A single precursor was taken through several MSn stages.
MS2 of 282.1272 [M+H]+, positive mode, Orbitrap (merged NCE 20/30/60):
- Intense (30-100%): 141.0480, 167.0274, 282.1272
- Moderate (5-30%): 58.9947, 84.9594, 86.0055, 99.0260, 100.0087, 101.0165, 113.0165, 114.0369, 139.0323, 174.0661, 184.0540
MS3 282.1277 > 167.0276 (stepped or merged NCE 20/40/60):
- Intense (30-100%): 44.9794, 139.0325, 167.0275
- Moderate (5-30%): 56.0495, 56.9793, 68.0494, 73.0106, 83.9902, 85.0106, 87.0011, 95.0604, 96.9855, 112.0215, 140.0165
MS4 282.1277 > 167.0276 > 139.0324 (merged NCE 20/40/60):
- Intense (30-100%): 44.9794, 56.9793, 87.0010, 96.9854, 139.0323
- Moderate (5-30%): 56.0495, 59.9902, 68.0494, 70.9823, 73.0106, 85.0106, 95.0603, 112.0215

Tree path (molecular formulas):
C13H20N3O2S+ -(C6H13NO)-> C7H7N2OS+ -(CO)-> C6H7N2S+
- What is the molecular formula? C13H19N3O2S
- Inferred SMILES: CC(NC(=O)c1cnc(NC2CC2)s1)C1CCOC1
